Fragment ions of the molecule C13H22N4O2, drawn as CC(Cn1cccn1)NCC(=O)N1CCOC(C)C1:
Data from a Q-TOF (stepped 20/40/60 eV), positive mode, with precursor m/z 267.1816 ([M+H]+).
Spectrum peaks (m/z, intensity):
INTENSE [30-100%] at m/z 199.1451 267.1824 138.1034.
MODERATE [5-30%] at m/z 70.0662 102.0920 114.0921 109.0767 81.0458.
FAINT [0-5%] at m/z 84.0817 100.0763.
CCS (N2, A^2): 164.7
